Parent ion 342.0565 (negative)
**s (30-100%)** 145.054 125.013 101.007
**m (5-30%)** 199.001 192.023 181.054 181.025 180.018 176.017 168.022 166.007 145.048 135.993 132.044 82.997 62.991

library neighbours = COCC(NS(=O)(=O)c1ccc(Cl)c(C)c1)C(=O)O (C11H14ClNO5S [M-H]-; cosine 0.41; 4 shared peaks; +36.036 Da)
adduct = [M-H]-
neutral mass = 343.0645
candidate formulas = C11H8F3N7O3 (-0.9 ppm), C16H10F5NO2 (+1.8 ppm), C15H18ClNO4S (-2.1 ppm), C13H9N7O5 (-8.0 ppm), C16H10FN3O5 (+9.7 ppm); 99 CHNOPSFCl formulas within 10 ppm
formula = C15H18ClNO4S
smiles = Cc1cc(Cl)ccc1C(=O)N1CCC(C(=O)O)(S(C)=O)CC1
instrument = Bruker timsTOF Pro 2
collision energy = 60 eV
ccs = 179.9
